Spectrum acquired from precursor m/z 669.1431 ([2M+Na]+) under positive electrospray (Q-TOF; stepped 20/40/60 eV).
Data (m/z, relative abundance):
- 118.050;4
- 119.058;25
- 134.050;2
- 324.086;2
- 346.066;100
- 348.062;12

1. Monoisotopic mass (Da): 323.0762
2. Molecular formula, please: C14H17N3O2S2
3. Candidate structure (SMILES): Cn1cc(S(=O)(=O)N2CC(C)Sc3ccccc32)nc1C
